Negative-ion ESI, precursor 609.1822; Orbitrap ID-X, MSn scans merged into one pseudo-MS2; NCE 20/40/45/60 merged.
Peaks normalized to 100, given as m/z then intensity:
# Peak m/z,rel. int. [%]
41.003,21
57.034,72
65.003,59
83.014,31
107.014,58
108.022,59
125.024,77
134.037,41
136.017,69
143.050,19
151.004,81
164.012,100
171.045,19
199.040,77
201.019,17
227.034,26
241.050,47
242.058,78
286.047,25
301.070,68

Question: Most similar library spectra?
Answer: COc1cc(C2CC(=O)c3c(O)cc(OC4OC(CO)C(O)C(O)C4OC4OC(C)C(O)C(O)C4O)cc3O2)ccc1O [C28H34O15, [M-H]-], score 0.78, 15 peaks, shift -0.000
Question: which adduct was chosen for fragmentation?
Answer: [M-H]-
Question: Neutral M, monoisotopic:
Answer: 610.1898
Question: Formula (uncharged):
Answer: C28H34O15
Question: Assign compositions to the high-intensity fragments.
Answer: 242.058 C14H10O4-; 164.012 C8H4O4-; 151.004 C7H3O4-
Question: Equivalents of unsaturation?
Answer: 12
Question: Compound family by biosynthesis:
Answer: Shikimates and Phenylpropanoids > Flavonoids
Question: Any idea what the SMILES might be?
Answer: COc1ccc(C2CC(=O)c3c(O)cc(OC4OC(COC5OC(C)C(O)C(O)C5O)C(O)C(O)C4O)cc3O2)cc1O
Question: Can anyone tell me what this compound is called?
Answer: hesperidin
Question: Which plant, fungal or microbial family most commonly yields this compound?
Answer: Rutaceae
